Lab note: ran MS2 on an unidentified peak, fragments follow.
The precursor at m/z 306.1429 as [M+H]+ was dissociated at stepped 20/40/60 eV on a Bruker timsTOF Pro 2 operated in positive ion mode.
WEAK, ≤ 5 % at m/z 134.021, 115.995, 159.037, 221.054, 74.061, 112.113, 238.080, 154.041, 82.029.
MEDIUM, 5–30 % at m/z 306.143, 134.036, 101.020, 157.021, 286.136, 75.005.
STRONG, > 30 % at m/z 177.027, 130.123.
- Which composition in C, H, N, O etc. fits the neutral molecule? C13H18F3N3O2
- Tentative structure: CCCC1CN(C(=O)c2c(C(F)(F)F)n[nH]c2C)CCO1
